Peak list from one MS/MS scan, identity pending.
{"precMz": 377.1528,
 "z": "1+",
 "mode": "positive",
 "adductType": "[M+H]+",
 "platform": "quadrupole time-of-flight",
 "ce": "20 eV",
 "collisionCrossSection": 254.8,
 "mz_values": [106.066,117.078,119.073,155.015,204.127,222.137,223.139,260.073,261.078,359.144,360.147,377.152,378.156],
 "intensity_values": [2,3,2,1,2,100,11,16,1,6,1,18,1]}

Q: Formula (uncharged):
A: C19H24N2O4S
Q: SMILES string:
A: Cc1ccc(S(=O)(=O)N(CCC(=O)NC(C)CO)c2ccccc2)cc1
